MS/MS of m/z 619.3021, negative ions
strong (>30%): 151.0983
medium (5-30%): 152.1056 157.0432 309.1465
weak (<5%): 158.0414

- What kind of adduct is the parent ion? [2M-H]-
- Formula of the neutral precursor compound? C16H18N6O
- Elemental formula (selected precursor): C32H35N12O2-
- Identify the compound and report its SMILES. O=C(Cc1n[nH]c2ccccc12)N1CCCC(c2nnc[nH]2)C1
- Instrument: Bruker timsTOF Pro 2
- CE: 60 eV
- Collision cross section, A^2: 236.9
